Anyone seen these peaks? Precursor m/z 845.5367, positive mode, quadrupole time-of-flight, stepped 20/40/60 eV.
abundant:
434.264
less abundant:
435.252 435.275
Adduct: [2M+Na]+
Molecular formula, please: C22H33N7O
Major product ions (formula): 434.264 C22H33N7NaO+
